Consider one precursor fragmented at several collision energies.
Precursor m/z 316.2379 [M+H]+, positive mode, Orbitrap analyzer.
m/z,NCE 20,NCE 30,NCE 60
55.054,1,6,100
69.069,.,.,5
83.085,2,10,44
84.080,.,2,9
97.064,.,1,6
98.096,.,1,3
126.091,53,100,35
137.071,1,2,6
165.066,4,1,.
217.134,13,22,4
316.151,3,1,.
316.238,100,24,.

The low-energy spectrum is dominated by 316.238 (C19H30N3O+), the high-energy spectrum by 55.054 (C4H7+).
Base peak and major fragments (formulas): 217.134 C13H17N2O+, 126.091 C7H12NO+, 83.085 C6H11+, 55.054 C4H7+. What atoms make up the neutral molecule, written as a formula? C19H29N3O. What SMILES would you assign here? Cc1cccc(N2CCN(C(=O)N3CCC(C)CC3)CC2)c1C.
